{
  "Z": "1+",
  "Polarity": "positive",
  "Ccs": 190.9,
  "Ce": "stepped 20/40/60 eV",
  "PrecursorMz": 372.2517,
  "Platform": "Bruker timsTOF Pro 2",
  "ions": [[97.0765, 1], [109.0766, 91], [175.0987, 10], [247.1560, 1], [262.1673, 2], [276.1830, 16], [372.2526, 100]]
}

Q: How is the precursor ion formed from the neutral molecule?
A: [M+H]+
Q: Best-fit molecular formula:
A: C19H29N7O
Q: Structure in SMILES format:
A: Cc1cn(C)c(CNC2CCN(c3nc(C(=O)N(C)C)nc(C)c3C)C2)n1
